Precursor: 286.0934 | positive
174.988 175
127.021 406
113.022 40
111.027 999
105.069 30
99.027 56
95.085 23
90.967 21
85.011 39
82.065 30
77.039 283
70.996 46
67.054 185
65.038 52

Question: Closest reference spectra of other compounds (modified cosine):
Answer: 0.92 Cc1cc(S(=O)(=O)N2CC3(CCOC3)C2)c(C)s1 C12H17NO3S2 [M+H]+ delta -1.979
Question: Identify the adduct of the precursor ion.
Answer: [M+H-NH3]+
Question: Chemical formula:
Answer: C13H22N2O2S2
Question: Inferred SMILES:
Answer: O=S(=O)(NCC1(N)CCCCC1)c1cc(C)sc1C
Question: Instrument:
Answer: Bruker timsTOF Pro 2
Question: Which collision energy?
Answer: 40 eV
Question: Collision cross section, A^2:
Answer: 166.3
